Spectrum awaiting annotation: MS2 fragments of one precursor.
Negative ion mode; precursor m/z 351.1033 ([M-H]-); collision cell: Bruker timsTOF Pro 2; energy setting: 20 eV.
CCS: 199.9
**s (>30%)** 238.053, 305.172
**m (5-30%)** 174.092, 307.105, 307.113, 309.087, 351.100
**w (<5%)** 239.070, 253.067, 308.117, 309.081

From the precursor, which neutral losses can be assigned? CO2 (carbon dioxide) to 307.113
Predicted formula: C16H20N2O5S
What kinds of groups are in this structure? carboxylic acid; amide; sulfonamide; benzene ring
Deduced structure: C1(C(=O)O)CC(NS(=O)(=O)c2ccc3c(c2)CCCN3C(C)=O)C1
